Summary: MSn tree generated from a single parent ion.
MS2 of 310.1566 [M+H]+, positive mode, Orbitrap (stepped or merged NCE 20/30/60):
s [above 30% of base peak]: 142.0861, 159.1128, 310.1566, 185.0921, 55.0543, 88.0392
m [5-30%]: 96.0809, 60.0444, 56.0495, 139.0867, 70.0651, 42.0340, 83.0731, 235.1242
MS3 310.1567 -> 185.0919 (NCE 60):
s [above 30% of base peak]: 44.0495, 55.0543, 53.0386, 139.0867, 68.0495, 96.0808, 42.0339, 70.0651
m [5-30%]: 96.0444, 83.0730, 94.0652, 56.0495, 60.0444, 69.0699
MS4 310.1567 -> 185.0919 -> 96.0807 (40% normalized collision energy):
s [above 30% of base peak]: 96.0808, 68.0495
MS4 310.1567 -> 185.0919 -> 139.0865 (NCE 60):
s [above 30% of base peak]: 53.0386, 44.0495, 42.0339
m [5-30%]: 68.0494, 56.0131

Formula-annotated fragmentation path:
C15H21FN3O3+ -(C7H8FN)-> C8H13N2O3+ -(C2H3NO3)-> C6H10N+
C15H21FN3O3+ -(C7H8FN)-> C8H13N2O3+ -(CH2O2)-> C7H11N2O+
- Candidate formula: C15H20FN3O3
- Best-matching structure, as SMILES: Cc1cc(F)cc(NC(=O)NC2CCN(CC(=O)O)CC2)c1
